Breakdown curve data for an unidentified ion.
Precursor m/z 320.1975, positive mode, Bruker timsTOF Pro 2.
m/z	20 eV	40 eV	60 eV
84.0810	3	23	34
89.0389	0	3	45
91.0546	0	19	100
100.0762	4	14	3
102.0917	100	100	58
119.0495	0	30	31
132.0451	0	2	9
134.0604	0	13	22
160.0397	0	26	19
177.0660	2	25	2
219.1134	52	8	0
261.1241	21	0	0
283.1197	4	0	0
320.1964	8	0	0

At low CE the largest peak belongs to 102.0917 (C5H12NO+); by high CE, 91.0546 (C7H7+) is largest.
{"adduct": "[M+H]+", "fragments": "261.1241 C14H17N2O3+; 219.1134 C12H15N2O2+; 177.0660 C9H9N2O2+; 160.0397 C9H6NO2+; 134.0604 C8H8NO+; 119.0495 C8H7O+; 102.0917 C5H12NO+; 100.0762 C5H10NO+", "formula": "C17H25N3O3", "smiles": "CC(C)NC(=O)c1cccc(CNC(=O)N2CCOC(C)C2)c1"}
